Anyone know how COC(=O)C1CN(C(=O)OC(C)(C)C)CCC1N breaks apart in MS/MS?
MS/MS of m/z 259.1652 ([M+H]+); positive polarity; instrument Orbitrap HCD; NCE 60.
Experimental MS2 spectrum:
strong: 56.050
medium: 53.039,55.054,81.034,110.060,113.060
weak: 42.034,55.018,57.070,71.049,82.065,84.045,85.065,142.087
